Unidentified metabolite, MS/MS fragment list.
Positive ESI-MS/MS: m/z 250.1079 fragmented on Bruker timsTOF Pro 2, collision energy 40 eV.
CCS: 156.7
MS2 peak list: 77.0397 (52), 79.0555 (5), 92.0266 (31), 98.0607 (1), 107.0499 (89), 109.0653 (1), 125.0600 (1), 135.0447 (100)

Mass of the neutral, [M+H]+ basis: 250.1079 - 1.0073 = 249.1006 Da
10 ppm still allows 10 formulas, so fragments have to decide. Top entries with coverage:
C13H15NO4 +2.1 ppm, 100%
C10H16FNO5 -2.5 ppm, 100%
C11H17F2NOS +2.9 ppm, 64%
C7H16N5O3P +6.2 ppm, 100%
C11H12FN5O -7.9 ppm, 100%
Tie-break: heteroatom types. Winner C13H15NO4 (+2.1 ppm, RDBE 7); runner-up C10H16FNO5 needs more element kinds.
Identify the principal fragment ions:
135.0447 C8H7O2+, loss of C5H9NO2; methylenedioxybenzyl or methoxybenzoyl
107.0499 C7H7O+, loss of C6H9NO3
92.0266 C6H4O+, loss of C7H12NO3
79.0555 C6H7+, loss of C7H9NO4
77.0397 C6H5+, loss of C7H11NO4; phenyl
Fragment-to-structure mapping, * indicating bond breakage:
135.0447 *C(=O)c1cccc(OC)c1
107.0499 *c1cccc(OC)c1
92.0266 *Oc1cccc(*)c1
79.0555 *c1cccc(*)c1
The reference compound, COc1cccc(C(=O)NC2(CC(=O)O)CC2)c1, has the formula C13H15NO4.
